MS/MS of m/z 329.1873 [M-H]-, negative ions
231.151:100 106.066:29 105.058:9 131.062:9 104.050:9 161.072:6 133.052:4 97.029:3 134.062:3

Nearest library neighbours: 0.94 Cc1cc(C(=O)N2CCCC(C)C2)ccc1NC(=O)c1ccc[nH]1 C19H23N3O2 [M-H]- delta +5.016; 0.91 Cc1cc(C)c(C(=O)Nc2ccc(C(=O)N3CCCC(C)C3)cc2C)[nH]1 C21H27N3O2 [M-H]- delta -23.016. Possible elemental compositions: C11H28ClFN6O2 (-0.2 ppm), C10H28FN6O3P (+0.4 ppm), C19H26N2O3 (+0.7 ppm), C17H23FN6 (-6.8 ppm); 25 CHNOPSFCl formulas within 10 ppm. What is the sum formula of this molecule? C19H26N2O3. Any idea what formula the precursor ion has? C19H25N2O3-. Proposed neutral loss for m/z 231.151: C5H6O2. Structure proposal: Cc1cc(C(=O)N2CCC(C)CC2)ccc1NC(=O)C1(O)CCC1. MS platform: Bruker timsTOF Pro 2. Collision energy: 60 eV. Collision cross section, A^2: 192.0.
